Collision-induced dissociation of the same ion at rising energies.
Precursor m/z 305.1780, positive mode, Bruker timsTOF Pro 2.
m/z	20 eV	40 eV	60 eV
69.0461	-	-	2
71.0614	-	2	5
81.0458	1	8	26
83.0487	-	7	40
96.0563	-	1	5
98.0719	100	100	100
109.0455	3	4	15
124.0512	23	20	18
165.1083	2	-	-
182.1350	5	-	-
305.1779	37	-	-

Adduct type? [M+H]+
Annotated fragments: 124.0512 C5H6N3O+, 109.0455 C7H6F+, 98.0719 C4H8N3+, 83.0487 C5H7O+
Give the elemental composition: C16H21FN4O
Structure, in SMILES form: CC(C)C(Cc1ccc(F)cc1)NC(=O)Nc1ccnn1C
Name: 1-[1-(4-fluorophenyl)-3-methylbutan-2-yl]-3-(1-methyl-1H-pyrazol-5-yl)urea
